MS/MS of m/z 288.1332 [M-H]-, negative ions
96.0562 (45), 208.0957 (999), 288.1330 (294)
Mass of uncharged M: 289.1402
Give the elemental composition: C13H18F3N3O
Fragment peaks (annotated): 208.0957 C9H13F3NO-; 96.0562 C4H6N3-
Tentative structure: O=C(CC1CCC(C(F)(F)F)CC1)NCc1ncc[nH]1
MS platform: Bruker timsTOF Pro 2
Collision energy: 20/40/60 eV combined
Collision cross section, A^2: 171.5
